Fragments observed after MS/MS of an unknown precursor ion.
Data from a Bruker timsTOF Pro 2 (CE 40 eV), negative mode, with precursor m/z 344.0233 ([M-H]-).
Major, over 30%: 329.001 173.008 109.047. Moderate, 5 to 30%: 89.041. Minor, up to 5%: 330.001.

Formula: C14H13F2NO3S2
Rdbe: 8
Groups: aniline nitrogen; sulfonamide; benzene ring; aryl fluoride
Smiles: O=S(=O)(Nc1ccc(S(C)=O)c(F)c1)c1cc(C)ccc1F
Name: 2-fluoro-N-(3-fluoro-4-methanesulfinylphenyl)-5-methylbenzene-1-sulfonamide
